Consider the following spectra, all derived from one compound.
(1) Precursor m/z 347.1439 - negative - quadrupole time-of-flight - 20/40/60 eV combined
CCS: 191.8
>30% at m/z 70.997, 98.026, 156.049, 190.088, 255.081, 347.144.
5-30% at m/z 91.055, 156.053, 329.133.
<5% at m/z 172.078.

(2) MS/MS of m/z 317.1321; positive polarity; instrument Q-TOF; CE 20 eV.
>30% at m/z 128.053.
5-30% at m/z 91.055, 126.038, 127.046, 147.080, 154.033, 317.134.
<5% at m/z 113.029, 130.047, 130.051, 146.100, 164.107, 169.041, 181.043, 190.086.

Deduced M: 348.1512 from 347.1439 as [M-H]-; 348.1510 from 317.1321 as [M+H-CH3OH]+.
Based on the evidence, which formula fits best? C18H24N2O3S. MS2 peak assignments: from the [M+H-CH3OH]+ precursor, 154.033 C7H8NOS+, 147.080 C10H11O+, 128.053 C6H10NS+, 126.038 C6H8NS+, 91.055 C7H7+. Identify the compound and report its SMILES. COC(C)c1nc(C)c(C(=O)NC(C)C(O)Cc2ccccc2)s1.
